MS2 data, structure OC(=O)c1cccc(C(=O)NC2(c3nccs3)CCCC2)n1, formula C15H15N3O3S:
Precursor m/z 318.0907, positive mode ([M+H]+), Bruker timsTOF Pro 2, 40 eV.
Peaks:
strong (>30%): 152.053 [C8H10NS+]
medium (5-30%): 86.006 [C3H4NS+] 124.022 [C6H6NS+]
weak (<5%): 67.055 [C5H7+] 98.006 [C4H4NS+] 121.040 [C6H5N2O+] 122.024 [C6H4NO2+] 150.038 [C8H8NS+]
